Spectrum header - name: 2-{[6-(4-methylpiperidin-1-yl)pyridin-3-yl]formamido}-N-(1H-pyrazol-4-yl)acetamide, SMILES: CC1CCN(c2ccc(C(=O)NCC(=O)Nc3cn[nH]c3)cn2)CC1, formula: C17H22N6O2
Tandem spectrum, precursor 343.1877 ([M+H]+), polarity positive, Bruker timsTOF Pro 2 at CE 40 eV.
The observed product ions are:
strong (>30%): 203.119 [C12H15N2O+] 232.145 [C13H18N3O+]
medium (5-30%): 98.097 [C6H12N+] 162.067 [C8H8N3O+] 230.129 [C13H16N3O+]
weak (<5%): 175.124 [C11H15N2+] 176.130 [C11H16N2+]
Ion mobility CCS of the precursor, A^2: 197.5
